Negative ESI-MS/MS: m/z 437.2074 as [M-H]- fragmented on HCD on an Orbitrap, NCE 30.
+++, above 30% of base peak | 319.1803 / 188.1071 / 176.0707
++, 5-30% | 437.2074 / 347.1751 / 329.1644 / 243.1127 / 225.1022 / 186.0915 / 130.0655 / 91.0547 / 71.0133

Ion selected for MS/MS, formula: C25H29N2O5-. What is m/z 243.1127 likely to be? C14H15N2O2-. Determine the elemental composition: C25H30N2O5. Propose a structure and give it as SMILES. CCOC(=O)C(CCc1ccccc1)NC(C)C(=O)N1Cc2ccccc2CC1C(=O)O. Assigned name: quinapril.
